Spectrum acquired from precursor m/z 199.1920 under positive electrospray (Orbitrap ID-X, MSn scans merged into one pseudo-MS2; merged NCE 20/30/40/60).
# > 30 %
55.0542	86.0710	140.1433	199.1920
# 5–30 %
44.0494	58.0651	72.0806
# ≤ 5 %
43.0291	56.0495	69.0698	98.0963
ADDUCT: [M+H]+
NEUTRAL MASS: 198.1844
CANDIDATE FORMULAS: C10H22N4 (+1.4 ppm)
FORMULA: C10H22N4
PRECURSOR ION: C10H23N4+
CLASS: Organic nitrogen compounds > Organonitrogen compounds > Guanidines
GROUPS: tertiary amine, guanidine, long alkyl chain
SMILES: NC(N)=NCCN1CCCCCCC1
NAME: guanethidine sulfate
